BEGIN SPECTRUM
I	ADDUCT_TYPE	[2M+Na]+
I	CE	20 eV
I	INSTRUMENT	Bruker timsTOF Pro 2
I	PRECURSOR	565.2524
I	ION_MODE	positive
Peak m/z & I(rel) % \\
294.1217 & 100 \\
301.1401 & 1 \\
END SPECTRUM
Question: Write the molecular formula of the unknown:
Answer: C15H17N3O2
Question: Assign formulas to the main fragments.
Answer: 294.1217 C15H17N3NaO2+
